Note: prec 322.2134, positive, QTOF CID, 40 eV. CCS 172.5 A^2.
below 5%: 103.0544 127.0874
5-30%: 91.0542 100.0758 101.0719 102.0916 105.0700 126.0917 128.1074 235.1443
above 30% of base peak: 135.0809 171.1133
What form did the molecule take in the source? [M+H]+. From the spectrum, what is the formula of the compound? C17H27N3O3. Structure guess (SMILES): c1(COC)ccc(CNC(=O)NCCCN2CCOCC2)cc1. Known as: 3-{[4-(methoxymethyl)phenyl]methyl}-1-[3-(morpholin-4-yl)propyl]urea.
